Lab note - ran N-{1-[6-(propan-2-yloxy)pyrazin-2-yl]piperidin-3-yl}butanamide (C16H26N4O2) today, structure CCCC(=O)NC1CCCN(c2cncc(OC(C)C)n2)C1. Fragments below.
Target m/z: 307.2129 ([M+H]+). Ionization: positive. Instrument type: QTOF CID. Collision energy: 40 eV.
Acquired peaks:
# m/z, Abundance [%]
84.081, 6
124.051, 21
150.067, 16
150.103, 6
154.123, 5
178.098, 100
195.124, 24
CCS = 180.2
